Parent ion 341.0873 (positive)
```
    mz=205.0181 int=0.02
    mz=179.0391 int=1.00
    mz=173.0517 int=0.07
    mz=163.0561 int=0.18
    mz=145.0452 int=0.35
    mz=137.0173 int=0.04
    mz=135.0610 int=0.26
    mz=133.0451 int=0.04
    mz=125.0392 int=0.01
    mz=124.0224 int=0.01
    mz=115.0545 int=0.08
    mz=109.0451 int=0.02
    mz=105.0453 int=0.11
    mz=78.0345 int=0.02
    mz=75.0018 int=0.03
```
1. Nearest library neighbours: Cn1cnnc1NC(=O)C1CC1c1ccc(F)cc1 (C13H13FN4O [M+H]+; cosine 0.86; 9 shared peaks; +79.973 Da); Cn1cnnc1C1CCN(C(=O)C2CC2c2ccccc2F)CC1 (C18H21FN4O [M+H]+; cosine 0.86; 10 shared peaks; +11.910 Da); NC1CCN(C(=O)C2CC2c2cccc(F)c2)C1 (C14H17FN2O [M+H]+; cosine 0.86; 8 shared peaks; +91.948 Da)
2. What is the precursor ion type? [M+H]+
3. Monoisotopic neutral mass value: 340.0794
4. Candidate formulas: C17H13FN4OS (+1.8 ppm), C14H23ClFO2PS (-8.4 ppm), C13H15F3O7 (+8.9 ppm); 100 CHNOPSFCl formulas within 10 ppm
5. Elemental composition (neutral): C17H13FN4OS
6. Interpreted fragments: 179.0391 C7H7N4S+, 145.0452 C10H6F+, 135.0610 C9H8F+
7. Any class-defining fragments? 109.0451 = fluorobenzyl
8. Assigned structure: O=C(Nc1nnc(-c2ccccn2)s1)C1CC1c1ccc(F)cc1
9. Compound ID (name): 2-(4-fluorophenyl)-N-[5-(pyridin-2-yl)-1,3,4-thiadiazol-2-yl]cyclopropane-1-carboxamide
10. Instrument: Bruker timsTOF Pro 2
11. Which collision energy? 40 eV
12. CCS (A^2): 184.5
